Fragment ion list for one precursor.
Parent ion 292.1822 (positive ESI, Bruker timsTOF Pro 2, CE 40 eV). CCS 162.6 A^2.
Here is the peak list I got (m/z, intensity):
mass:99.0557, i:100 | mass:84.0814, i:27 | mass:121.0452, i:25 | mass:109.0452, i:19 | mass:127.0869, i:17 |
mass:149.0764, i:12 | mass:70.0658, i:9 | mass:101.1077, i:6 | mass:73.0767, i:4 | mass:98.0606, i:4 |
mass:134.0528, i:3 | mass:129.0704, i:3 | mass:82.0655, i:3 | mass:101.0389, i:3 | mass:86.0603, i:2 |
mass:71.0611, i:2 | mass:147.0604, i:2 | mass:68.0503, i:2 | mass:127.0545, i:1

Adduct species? [M+H]+
Elemental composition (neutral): C16H22FN3O
Structure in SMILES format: CNC1CCN(C(=O)NCC2(c3ccc(F)cc3)CC2)C1
